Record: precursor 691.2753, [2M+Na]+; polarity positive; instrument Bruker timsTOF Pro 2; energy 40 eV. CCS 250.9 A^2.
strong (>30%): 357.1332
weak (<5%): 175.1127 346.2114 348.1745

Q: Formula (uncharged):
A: C19H18N4O2
Q: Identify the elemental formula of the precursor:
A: C38H36N8NaO4+
Q: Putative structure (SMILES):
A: Cc1c(C(=O)NC2CCc3c(O)cccc32)cnn1-c1ccccn1
